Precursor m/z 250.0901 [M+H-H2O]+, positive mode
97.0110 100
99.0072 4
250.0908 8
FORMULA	C13H17NO3S
FRAGMENTS	97.0110 C5H5S+
GROUPS	carboxylic acid; amide; thiophene
SMILES	O=C(O)C1CCCC(C(=O)NCc2ccsc2)C1
NAME	3-{[(thiophen-3-yl)methyl]carbamoyl}cyclohexane-1-carboxylic acid
INSTRUMENT	Bruker timsTOF Pro 2
COLLISION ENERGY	20 eV
CCS	156.3
